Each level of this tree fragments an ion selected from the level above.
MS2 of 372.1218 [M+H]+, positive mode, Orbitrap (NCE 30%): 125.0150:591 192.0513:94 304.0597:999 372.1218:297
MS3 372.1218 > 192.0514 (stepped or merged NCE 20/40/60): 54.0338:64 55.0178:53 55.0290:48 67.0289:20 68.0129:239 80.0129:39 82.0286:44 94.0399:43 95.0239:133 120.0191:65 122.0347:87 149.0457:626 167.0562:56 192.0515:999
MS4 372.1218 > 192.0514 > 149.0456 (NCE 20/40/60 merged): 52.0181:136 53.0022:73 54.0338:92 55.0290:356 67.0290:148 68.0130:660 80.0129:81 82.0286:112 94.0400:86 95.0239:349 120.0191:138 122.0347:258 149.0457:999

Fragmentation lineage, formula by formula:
C18H19ClN5O2+ -(C11H13Cl)-> C7H6N5O2+ -(CHNO)-> C6H5N4O+
formula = C18H18ClN5O2
smiles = O=c1[nH]c2nc(NCc3ccccc3Cl)ncc2c(=O)n1C1CCCC1
